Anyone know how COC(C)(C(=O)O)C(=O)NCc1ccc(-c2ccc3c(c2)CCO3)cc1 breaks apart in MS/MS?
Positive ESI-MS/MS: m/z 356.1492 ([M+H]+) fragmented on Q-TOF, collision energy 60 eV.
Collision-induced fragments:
115.055(4) 141.070(4) 152.062(4) 153.071(5) 165.070(34) 166.078(28) 179.087(3) 181.101(5) 189.071(4) 190.077(3) 194.074(5) 209.097(100)
Ion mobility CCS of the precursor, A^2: 195.0
